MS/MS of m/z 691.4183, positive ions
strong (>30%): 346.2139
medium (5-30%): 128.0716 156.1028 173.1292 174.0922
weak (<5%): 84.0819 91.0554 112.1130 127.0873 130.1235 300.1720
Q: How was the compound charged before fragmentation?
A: [2M+H]+
Q: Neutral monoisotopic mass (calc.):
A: 345.2052
Q: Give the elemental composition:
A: C19H27N3O3
Q: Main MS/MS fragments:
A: 346.2139 C19H28N3O3+; 174.0922 C11H12NO+; 173.1292 C8H17N2O2+; 156.1028 C8H14NO2+; 130.1235 C7H16NO+; 128.0716 C6H10NO2+; 91.0554 C7H7+; 84.0819 C5H10N+
Q: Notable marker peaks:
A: 91.0554 = benzyl/tropylium; 84.0819 = tetrahydropyridinium (piperidine type)
Q: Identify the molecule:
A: N-(1-benzyl-5-oxopyrrolidin-3-yl)-4-ethoxypiperidine-1-carboxamide
Q: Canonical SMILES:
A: CCOC1CCN(C(=O)NC2CC(=O)N(Cc3ccccc3)C2)CC1
Q: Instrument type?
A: Bruker timsTOF Pro 2
Q: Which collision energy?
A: 20/40/60 eV combined
Q: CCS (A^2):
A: 266.2
